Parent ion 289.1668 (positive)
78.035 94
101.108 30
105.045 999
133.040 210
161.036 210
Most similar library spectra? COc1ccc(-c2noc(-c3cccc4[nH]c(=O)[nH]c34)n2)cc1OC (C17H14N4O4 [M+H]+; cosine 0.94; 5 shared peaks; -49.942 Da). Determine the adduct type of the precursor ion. [M+H]+. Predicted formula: C15H20N4O2. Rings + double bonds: 8. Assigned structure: CCCN(C(=O)c1cccc2[nH]c(=O)[nH]c12)C1CCNC1. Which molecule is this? 2-oxo-N-propyl-N-(pyrrolidin-3-yl)-2,3-dihydro-1H-1,3-benzodiazole-4-carboxamide. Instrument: Bruker timsTOF Pro 2. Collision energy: 60 eV. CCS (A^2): 174.9.
